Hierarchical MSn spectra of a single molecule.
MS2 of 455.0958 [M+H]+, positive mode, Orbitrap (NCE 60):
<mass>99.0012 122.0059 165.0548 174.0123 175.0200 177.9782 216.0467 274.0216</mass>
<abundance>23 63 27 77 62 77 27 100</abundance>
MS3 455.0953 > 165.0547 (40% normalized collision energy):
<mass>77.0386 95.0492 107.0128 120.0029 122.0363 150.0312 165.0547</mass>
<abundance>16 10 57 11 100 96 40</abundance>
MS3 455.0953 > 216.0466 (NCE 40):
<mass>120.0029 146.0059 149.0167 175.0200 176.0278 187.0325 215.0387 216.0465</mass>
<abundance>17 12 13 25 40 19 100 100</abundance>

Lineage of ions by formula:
C20H19N6O3S2+ -(C11H10N6S2)-> C9H9O3+
formula: C20H18N6O3S2
smiles: COc1cccc(OC)c1C(=O)NC(=S)Nc1cccc(-c2nn3c(C)nnc3s2)c1
